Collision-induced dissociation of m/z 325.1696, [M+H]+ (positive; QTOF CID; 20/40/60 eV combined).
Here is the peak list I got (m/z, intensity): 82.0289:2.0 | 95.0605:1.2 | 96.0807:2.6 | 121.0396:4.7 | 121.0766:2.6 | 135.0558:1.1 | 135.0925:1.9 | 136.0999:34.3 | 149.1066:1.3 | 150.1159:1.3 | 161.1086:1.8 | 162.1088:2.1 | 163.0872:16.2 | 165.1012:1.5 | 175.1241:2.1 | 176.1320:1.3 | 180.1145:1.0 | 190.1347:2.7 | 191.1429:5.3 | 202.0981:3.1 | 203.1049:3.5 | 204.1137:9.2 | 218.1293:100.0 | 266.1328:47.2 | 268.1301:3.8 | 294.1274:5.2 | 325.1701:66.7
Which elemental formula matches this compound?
C15H24N4O2S
Tentative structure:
CNC(=O)C(CCSC)NC(=O)c1cnc2n1CCCC2C
